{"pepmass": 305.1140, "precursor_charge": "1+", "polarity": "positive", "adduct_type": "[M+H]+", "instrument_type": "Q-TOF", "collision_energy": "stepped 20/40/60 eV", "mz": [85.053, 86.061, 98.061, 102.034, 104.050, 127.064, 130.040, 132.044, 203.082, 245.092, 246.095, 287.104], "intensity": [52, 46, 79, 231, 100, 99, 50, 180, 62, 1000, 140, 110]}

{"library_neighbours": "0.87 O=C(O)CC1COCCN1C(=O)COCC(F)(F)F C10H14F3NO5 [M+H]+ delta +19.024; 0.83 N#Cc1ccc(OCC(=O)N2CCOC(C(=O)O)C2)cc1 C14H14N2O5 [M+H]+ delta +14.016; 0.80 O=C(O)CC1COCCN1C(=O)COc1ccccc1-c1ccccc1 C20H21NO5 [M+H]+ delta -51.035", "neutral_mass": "304.1059", "candidate_formulas": "C9H22Cl2N4O3 (-0.6 ppm), C15H16N2O5 (+2.6 ppm), C14H21ClO5 (-3.4 ppm), C18H21ClS (+4.8 ppm), C10H22FO7P (-6.6 ppm); 49 CHNOPSFCl formulas within 10 ppm", "formula": "C15H16N2O5", "precursor_ion": "C15H17N2O5+", "neutral_losses": "H2O (water) to 287.104, C2H4O2 (acetic acid) to 245.092", "smiles": "N#Cc1ccc(OCC(=O)N2CCOCC2CC(=O)O)cc1", "name": "2-{4-[2-(4-cyanophenoxy)acetyl]morpholin-3-yl}acetic acid"}
